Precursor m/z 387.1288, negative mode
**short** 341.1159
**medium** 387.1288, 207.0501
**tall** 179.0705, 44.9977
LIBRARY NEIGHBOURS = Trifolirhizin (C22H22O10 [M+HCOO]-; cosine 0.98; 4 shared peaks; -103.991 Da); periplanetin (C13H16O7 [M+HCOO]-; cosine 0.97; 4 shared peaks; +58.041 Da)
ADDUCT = [M+HCOO]-
FORMULA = C16H22O8
PRECURSOR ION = C17H23O10-
CLASS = Organic oxygen compounds > Organooxygen compounds
SMILES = CCC(=O)c1ccc(OC2OC(CO)C(O)C(O)C2O)c(OC)c1
NAME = Praeroside
INSTRUMENT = Orbitrap ID-X
COLLISION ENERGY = NCE 15%
